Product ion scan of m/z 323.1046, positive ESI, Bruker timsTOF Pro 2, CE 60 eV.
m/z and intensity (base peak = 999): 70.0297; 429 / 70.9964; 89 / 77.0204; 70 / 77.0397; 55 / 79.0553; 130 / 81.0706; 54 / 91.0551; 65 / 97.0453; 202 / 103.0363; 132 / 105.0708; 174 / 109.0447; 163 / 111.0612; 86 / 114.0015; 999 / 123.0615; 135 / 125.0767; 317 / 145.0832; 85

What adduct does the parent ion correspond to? [M+H]+. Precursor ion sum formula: C13H18F3N2O2S+. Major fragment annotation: 109.0447 C7H6F+, 97.0453 C6H6F+, 70.0297 C3H4NO+. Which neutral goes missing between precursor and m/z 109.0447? C6H12F2N2O2S. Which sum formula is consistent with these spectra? C13H17F3N2O2S. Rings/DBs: 5. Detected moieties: amide, thiazole, trifluoromethyl. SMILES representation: O=C(CC1CCC(C(F)(F)F)CC1)NCc1csc(=O)[nH]1.
